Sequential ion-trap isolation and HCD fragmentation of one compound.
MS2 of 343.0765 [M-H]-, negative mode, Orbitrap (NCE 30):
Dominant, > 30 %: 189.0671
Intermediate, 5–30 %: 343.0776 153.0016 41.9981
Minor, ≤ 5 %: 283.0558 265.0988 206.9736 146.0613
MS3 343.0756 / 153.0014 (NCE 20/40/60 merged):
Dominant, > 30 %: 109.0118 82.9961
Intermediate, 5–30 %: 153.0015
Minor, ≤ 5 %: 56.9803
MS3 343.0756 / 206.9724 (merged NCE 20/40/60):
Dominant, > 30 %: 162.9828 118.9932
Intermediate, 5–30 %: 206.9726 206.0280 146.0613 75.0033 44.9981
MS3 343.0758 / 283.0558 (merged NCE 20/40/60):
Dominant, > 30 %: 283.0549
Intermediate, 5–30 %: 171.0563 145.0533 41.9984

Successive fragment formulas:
C17H15N2O4S-, minus C10H10N2O2 gives C7H5O2S-
C17H15N2O4S-, minus C2H4O2 gives C15H11N2O2S-
1. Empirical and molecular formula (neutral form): C17H16N2O4S
2. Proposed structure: O=C(O)CC(NC(=O)c1ccc2c(c1)CCC(=O)N2)c1cccs1
